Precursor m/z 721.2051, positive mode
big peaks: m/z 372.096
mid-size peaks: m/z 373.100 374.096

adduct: [2M+Na]+
formula: C14H18F3N3O2S
instrument: Bruker timsTOF Pro 2
collision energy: stepped 20/40/60 eV
ccs: 260.8
